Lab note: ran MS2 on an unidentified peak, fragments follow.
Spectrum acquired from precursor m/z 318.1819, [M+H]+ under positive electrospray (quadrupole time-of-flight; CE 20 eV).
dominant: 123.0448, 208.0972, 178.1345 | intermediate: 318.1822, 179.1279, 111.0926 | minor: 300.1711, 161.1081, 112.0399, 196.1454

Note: [M+H]+ assumed; M = 318.1819 - 1.0073 = 317.1746 Da.
22 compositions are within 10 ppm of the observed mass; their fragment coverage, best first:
C10H23N9OS 0.0 ppm, 100%
C17H23N3O3 +2.2 ppm, 100%
C11H24N7O2P +5.4 ppm, 100%
C10H20FN9O2 +7.0 ppm, 100%
C12H24ClN7O +4.8 ppm, 99%
Result: C17H23N3O3 (+2.2 ppm, RDBE 8). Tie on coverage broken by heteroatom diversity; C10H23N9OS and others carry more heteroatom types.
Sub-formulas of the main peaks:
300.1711 C17H22N3O2+, loss of water (H2O)
208.0972 C11H14NO3+, loss of C6H10N2
178.1345 C10H16N3+, loss of C7H8O3
161.1081 C10H13N2+, loss of C7H11NO3
123.0448 C7H7O2+, loss of C10H17N3O
111.0926 C6H11N2+, loss of C11H13NO3
Likely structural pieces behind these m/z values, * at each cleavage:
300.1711 *CCC(NC(=O)c1cc(C)oc1C)C(*)c1c(C)nn(C)c1C
208.0972 *C1OCCC1NC(=O)c1cc(C)oc1C
123.0448 *C(=O)c1cc(C)oc1C
111.0926 *c1c(C)nn(C)c1C
The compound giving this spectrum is 2,5-dimethyl-N-[(2R,3S)-2-(1,3,5-trimethyl-1H-pyrazol-4-yl)oxolan-3-yl]furan-3-carboxamide, C17H23N3O3, SMILES Cc1cc(C(=O)NC2CCOC2c2c(C)nn(C)c2C)c(C)o1.
